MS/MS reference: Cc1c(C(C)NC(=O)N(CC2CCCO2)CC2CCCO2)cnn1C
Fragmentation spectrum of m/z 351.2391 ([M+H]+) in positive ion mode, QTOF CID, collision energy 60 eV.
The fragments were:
67.042 / 5, 67.054 / 8 (C5H7+), 80.049 / 5 (C5H6N+), 82.065 / 12 (C5H8N+), 83.049 / 16 (C5H7O+), 85.065 / 25 (C5H9O+), 97.076 / 5 (C5H9N2+), 98.060 / 10 (C5H8NO+), 99.068 / 18, 100.075 / 10 (C5H10NO+), 112.076 / 13 (C6H10NO+), 114.092 / 6 (C6H12NO+), 123.092 / 100 (C7H11N2+), 125.084 / 6, 166.123 / 6 (C10H16NO+), 184.134 / 17 (C10H18NO2+)
